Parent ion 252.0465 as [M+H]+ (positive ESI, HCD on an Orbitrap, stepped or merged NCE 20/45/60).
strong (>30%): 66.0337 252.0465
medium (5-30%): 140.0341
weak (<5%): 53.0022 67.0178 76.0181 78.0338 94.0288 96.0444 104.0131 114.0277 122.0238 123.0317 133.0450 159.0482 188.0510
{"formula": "C12H7F2NO3", "smiles": "O=C(O)c1ccnc(Oc2ccc(F)cc2F)c1"}
